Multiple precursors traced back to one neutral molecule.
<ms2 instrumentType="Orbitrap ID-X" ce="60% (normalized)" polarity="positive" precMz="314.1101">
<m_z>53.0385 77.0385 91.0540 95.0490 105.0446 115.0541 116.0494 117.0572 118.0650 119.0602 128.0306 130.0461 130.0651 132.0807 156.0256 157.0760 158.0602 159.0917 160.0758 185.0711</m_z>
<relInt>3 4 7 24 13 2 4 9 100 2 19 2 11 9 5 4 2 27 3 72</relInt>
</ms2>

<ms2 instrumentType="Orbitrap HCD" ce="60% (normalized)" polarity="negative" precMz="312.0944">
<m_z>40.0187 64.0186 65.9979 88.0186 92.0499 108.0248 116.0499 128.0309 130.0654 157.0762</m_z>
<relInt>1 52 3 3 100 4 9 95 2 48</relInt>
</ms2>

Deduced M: 313.1028 from 314.1101 as [M+H]+; 313.1017 from 312.0944 as [M-H]-.
{"formula": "C17H13F2N3O", "fragments": "from the [M-H]- precursor, 157.0762 C10H9N2-, 128.0309 C6H4F2N-, 108.0248 C6H3FN-, 92.0499 C6H6N-, 64.0186 C4H2N-", "smiles": "Cc1c(C(=O)Nc2cc(F)cc(F)c2)cnn1-c1ccccc1", "name": "N-(3,5-difluorophenyl)-5-methyl-1-phenyl-1H-pyrazole-4-carboxamide"}
